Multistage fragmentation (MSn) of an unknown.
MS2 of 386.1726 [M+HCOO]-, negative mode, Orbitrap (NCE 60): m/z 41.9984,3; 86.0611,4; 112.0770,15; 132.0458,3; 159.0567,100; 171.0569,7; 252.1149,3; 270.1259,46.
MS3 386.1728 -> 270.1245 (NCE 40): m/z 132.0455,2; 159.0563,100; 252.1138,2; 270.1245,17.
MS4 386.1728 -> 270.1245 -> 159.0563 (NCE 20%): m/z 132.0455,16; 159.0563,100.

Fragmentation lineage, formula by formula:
C20H24N3O5- -(C5H8O3)-> C15H16N3O2- -(C6H9NO)-> C9H7N2O-
FORMULA: C19H23N3O3
SMILES: CCCC(=O)N1CCCC(C(=O)Nc2cccc3c(=O)[nH]ccc23)C1
